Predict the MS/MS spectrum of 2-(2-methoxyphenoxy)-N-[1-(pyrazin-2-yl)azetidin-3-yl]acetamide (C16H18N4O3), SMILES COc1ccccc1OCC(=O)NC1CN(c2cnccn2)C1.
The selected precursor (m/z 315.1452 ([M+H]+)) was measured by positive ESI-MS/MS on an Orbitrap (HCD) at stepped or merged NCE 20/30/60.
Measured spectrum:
[56.049, 3] (C3H6N+) / [107.060, 8] (C6H7N2+) / [108.055, 10] (C5H6N3+) / [120.055, 4] (C6H6N3+)
[132.055, 33] (C7H6N3+) / [133.063, 39] (C7H7N3+) / [134.071, 62] (C7H8N3+) / [149.082, 7] (C7H9N4+)
[150.090, 7] (C7H10N4+) / [151.097, 4] (C7H11N4+) / [192.100, 6] (C9H12N4O+) / [315.145, 100] (C16H19N4O3+)
